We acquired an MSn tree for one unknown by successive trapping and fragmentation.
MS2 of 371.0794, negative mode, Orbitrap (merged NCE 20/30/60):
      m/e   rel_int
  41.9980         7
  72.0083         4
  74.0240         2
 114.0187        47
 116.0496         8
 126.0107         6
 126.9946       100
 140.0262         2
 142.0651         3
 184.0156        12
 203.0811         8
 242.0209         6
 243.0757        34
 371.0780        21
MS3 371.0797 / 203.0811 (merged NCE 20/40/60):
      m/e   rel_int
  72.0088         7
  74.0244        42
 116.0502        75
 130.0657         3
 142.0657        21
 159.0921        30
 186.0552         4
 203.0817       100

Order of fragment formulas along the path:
C19H16ClN2O4-, minus C8H5ClO2 gives C11H11N2O2-
1. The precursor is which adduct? [M-H]-
2. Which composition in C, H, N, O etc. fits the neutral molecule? C19H17ClN2O4
3. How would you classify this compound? Amino acids, peptides, and analogues
4. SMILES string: O=C(COc1ccc(Cl)cc1)NC(Cc1c[nH]c2ccccc12)C(=O)O
